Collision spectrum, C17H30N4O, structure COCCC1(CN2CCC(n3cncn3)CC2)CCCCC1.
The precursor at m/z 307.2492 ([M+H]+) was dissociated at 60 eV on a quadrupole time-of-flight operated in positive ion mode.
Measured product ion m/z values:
65.0393;0.03,67.0548;0.19,70.0650;0.02
77.0388;0.07,79.0546;0.46,81.0701;1.00
84.0809;0.08,91.0543;0.02,93.0697;0.05
95.0861;0.12,96.0810;0.06,98.0970;0.07
122.0714;0.10,152.1437;0.07
